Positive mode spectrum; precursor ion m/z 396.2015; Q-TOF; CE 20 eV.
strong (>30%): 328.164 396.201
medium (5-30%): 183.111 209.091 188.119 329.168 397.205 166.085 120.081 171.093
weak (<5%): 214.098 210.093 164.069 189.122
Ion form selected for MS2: [M+H]+. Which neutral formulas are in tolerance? C14H30N5O6P (+2.2 ppm), C19H24F3N5O (+2.3 ppm), C21H33NO2S2 (-2.7 ppm), C12H29F3N5O4P (+8.3 ppm), C13H29F4N5O2S (-9.1 ppm); 66 CHNOPSFCl formulas within 10 ppm. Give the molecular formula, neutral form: C19H24F3N5O. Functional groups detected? tertiary amine, urea, benzene ring, piperidine, pyrazole, trifluoromethyl. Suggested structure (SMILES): O=C(NCc1ccc(Cn2cccn2)cc1)NC1CCN(CC(F)(F)F)CC1. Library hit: 1-({4-[(1H-pyrazol-1-yl)methyl]phenyl}methyl)-3-[1-(2,2,2-trifluoroethyl)piperidin-4-yl]urea.
